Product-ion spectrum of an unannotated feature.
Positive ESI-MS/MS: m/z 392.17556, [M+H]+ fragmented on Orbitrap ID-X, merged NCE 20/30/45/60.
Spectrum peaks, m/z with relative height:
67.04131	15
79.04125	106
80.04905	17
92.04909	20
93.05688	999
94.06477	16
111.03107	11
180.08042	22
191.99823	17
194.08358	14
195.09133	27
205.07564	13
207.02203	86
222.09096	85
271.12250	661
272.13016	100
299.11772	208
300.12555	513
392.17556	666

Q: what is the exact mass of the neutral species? 391.1685
Formula, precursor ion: C26H22N3O+
Which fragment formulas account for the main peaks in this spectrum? 300.12555 C20H16N2O+; 299.11772 C20H15N2O+; 271.12250 C19H15N2+; 93.05688 C6H7N+; 79.04125 C5H5N+
Label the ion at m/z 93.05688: C6H7N+
Which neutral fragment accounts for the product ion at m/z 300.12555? C6H6N
Molecular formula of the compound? C26H21N3O
In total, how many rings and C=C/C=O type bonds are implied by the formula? 18
Class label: Organoheterocyclic compounds > Indoles and derivatives
Substructures: lactam; benzene ring; pyridine
Structure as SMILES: O=C1N(c2ccccc2)c2ccccc2C1(Cc1ccncc1)Cc1ccncc1
Chemical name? Linopirdine
